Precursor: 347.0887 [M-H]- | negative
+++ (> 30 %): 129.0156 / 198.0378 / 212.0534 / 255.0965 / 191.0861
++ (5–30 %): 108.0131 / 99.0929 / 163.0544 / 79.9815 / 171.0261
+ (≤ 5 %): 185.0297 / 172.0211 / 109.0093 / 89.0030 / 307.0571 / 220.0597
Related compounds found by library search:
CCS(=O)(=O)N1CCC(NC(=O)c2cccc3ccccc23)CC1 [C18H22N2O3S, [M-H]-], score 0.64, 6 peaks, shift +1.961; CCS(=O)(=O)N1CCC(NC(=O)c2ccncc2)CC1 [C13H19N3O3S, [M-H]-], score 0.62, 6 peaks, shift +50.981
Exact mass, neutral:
348.0955
What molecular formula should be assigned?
C14H18F2N2O4S
Which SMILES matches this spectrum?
CCS(=O)(=O)N1CCN(C(=O)c2cc(F)cc(F)c2O)C(C)C1
Instrument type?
Bruker timsTOF Pro 2
Which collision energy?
40 eV
CCS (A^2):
174.5
